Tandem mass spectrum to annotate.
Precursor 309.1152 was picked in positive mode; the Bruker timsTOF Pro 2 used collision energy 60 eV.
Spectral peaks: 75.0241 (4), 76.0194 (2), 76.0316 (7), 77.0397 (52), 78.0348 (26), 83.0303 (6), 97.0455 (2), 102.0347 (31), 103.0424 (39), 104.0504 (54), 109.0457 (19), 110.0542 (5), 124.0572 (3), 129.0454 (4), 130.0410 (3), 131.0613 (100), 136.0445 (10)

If [M+H]+ is correct, the neutral compound is 309.1152 - 1.0073 = 308.1079 Da.
formula_candidates=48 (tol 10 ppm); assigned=C17H13FN4O; error=+1.9 ppm; rdbe=13
Formulas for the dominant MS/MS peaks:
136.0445 C7H5FN2+, loss of C10H9N2O
110.0542 C7H7F+, loss of C10H7N4O
109.0457 C7H6F+, loss of C10H8N4O; fluorobenzyl
Output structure Cc1ccc(-c2noc(CNc3ccc(C#N)cc3)n2)cc1F, formula C17H13FN4O.
